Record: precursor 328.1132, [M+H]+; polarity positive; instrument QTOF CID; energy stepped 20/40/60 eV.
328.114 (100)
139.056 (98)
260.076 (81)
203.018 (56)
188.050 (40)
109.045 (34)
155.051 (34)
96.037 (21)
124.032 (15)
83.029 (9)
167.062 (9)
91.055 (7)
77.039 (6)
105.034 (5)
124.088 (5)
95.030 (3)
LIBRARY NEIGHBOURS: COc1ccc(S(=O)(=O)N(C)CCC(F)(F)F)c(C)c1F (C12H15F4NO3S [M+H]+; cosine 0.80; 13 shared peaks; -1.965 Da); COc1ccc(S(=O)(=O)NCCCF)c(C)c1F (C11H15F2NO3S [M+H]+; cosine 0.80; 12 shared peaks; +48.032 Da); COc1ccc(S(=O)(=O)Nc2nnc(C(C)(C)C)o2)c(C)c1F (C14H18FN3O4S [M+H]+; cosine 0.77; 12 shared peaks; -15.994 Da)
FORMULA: C14H18FN3O3S
FRAGMENTS: 260.076 C11H15FNO3S+, 203.018 C8H8FO3S+, 139.056 C8H8FO+
DIAGNOSTIC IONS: 109.045 = fluorobenzyl, 77.039 = phenyl
SMILES: COc1ccc(S(=O)(=O)N(C)CCn2cccn2)c(C)c1F
